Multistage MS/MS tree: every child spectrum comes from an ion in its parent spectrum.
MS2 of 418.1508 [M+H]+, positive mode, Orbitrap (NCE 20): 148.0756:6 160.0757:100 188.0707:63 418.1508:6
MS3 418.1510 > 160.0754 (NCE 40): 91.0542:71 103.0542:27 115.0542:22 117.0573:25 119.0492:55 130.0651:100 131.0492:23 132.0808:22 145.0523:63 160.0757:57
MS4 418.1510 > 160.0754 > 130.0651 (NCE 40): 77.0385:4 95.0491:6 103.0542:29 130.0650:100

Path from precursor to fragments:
C22H20N5O4+ -(C12H10N4O3)-> C10H10NO+ -(CH2O)-> C9H8N+
Formula: C22H19N5O4
Smiles: CC1(c2cccc(-c3noc(CN4CCc5ccccc5C4=O)n3)c2)NC(=O)NC1=O
